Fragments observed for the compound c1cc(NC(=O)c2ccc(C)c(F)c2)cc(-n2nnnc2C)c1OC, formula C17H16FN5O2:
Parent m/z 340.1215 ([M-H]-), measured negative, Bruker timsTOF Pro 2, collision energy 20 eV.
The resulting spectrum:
strong (>30%): 297.093 340.122 [C17H15FN5O2-] 160.052 [C8H6N3O-] 325.100 [C16H12FN5O2-]
medium (5-30%): 281.098 271.089 282.070 119.026 172.052 243.095 256.065 283.084
weak (<5%): 188.046 312.116 269.096 161.037 202.063
